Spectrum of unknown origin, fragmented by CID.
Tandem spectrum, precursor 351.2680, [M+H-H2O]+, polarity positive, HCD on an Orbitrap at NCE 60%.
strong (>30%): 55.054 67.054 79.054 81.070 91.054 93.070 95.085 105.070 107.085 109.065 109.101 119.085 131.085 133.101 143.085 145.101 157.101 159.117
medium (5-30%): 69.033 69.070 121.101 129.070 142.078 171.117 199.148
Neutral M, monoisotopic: 368.2715. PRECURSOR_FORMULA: C25H35O+. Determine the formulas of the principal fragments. 105.070 C8H9+; 81.070 C6H9+; 67.054 C5H7+. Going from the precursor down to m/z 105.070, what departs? C17H26O. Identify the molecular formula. C25H36O2. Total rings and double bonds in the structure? 8. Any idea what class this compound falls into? Lipids and lipid-like molecules > Prenol lipids > Sesterterpenoids. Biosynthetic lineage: Terpenoids / Sesterterpenoids. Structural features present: ketone; alcohol. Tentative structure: CC(C)=CC=CC(C)C1CCC2(C)CC3C(C)=CC(=O)C3C(CO)=CCC12. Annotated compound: (6a)-21,21-O-dihydroophiobolin G.
